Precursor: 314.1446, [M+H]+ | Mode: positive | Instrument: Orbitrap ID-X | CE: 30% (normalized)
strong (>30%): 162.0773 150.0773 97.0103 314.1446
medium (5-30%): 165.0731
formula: C16H19N5S
fragments: 162.0773 C7H8N5+, 150.0773 C6H8N5+, 97.0103 C5H5S+
groups: thiophene, imidazole, pyrimidine
smiles: Cn1cnc2c(NCC3(c4ccsc4)CCCC3)ncnc21
